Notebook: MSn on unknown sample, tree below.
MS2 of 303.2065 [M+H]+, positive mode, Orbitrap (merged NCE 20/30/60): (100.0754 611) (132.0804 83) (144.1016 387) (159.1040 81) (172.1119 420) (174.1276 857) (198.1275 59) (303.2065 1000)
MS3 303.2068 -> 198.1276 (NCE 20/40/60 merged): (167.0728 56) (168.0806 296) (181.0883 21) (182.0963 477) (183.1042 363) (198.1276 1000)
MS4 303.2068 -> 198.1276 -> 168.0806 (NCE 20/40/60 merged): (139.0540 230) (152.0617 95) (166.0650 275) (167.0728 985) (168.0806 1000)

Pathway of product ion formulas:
C18H27N2O2+ -(C4H11NO2)-> C14H16N+ -(C2H6)-> C12H10N+
{"formula": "C18H26N2O2", "smiles": "Cc1ccc2c(c1)c(C)c(C)n2CC(O)CN1CCOCC1"}
